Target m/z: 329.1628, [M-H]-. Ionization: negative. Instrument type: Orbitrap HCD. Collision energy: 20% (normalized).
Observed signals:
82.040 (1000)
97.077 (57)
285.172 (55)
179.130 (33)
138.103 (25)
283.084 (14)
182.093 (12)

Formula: C17H22N4O3
Smiles: C(c1ncnn1CC(C)C)N1CCOc2ccccc2C1C(=O)O
